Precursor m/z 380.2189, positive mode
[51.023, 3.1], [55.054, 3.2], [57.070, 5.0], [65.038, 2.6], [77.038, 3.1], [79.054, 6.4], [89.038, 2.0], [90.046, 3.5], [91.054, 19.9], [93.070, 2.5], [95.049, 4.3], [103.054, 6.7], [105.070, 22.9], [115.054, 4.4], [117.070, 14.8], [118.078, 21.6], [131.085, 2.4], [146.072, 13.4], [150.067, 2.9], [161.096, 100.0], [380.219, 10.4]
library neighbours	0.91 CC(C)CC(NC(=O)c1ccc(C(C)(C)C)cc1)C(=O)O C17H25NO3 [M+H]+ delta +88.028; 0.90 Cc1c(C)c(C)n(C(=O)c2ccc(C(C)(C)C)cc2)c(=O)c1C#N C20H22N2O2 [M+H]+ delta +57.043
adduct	[M+H]+
formula	C20H25N7O
precursor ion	C20H26N7O+
smiles	Cn1nnc2c(N3CCN(C(=O)c4ccc(C(C)(C)C)cc4)CC3)ncnc21
instrument	Orbitrap ID-X, MSn scans merged into one pseudo-MS2
collision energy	NCE 20/30/40/60 merged
